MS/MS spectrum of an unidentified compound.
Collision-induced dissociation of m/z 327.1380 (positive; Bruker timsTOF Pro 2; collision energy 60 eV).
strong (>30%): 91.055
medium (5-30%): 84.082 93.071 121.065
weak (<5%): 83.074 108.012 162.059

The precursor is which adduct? [M+H]+. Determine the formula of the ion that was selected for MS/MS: C15H23N2O4S+. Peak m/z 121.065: C8H9O+. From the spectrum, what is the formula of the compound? C15H22N2O4S. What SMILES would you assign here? COc1ccccc1CC(=O)NC1CCN(S(C)(=O)=O)CC1. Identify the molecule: N-(1-methanesulfonylpiperidin-4-yl)-2-(2-methoxyphenyl)acetamide.
